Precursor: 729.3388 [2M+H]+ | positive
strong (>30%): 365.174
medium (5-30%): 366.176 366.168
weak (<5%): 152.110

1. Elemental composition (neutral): C19H20N6O2
2. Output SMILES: n1nc2c(n1CCOC)CC(c1nc(-c3cccc4[nH]ccc34)no1)CC2
3. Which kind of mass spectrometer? Bruker timsTOF Pro 2
4. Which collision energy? 40 eV
5. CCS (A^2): 260.1
